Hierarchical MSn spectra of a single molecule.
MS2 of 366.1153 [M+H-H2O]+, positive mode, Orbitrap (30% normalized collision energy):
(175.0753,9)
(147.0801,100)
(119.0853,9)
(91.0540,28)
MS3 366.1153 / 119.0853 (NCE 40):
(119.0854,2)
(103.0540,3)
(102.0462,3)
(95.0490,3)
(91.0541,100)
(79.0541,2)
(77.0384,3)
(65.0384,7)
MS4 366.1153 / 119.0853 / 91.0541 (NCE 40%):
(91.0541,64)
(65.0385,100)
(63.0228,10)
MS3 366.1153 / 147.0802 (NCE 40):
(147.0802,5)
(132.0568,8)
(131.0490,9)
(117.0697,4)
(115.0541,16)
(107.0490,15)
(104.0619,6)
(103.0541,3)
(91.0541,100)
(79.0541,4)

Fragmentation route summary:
C21H20NO3S+, minus C12H9NO3S gives C9H11+, minus C2H4 gives C7H7+
C21H20NO3S+, minus C11H9NO2S gives C10H11O+
What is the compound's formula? C21H21NO4S
SMILES: COc1ccccc1C1(C(=O)NCC(O)(c2ccoc2)c2cccs2)CC1
